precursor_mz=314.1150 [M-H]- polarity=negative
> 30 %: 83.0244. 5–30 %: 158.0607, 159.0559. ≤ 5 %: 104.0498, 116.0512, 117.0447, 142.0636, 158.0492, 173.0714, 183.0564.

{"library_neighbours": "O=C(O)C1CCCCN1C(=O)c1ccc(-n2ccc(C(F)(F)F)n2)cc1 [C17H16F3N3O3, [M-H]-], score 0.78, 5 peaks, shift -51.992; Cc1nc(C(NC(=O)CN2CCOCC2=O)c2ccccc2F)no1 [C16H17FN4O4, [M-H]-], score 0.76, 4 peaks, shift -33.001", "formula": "C16H17N3O4", "fragments": "159.0559 C9H7N2O-; 158.0607 C10H8NO-; 83.0244 C3H3N2O-", "smiles": "O=C(O)CC1(NC(=O)c2cccc(-n3cc[nH]c3=O)c2)CCC1", "instrument": "Bruker timsTOF Pro 2", "collision_energy": "60 eV", "ccs": "176.9"}
